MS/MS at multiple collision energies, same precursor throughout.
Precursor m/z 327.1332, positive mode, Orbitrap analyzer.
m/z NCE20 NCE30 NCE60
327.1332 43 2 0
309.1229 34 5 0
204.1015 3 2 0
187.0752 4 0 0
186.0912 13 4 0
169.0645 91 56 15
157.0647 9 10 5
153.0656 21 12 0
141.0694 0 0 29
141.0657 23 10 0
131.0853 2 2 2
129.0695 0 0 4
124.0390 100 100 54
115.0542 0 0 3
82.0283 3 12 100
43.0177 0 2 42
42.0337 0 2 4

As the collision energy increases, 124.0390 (C6H6NO2+) gives way to 82.0283 (C4H4NO+) as the dominant ion.
Adduct	[M+H]+
Fragments	309.1229 C18H17N2O3+; 186.0912 C12H12NO+; 169.0645 C12H9O+; 153.0656 C7H9N2O2+; 141.0694 C11H9+; 141.0657 C6H9N2O2+; 124.0390 C6H6NO2+; 82.0283 C4H4NO+
Formula	C18H18N2O4
Smiles	Cc1noc(C)c1C(=O)N1CCC2(CC1)OC(=O)c1ccccc12
